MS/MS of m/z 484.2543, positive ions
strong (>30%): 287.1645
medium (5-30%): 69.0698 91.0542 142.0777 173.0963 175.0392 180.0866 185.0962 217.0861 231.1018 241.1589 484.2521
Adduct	[M+NH4]+
Formula	C24H34O9
Fragments	287.1645 C18H23O3+; 241.1589 C17H21O+; 69.0698 C5H9+
Smiles	CC(C)=CCc1cc(OC2OC(CO)C(O)C(O)C2O)cc(CC=C(C)C)c1C(O)C(=O)O
Instrument	Orbitrap ID-X, MSn scans merged into one pseudo-MS2
Collision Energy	stepped or merged NCE 15/20/40/60
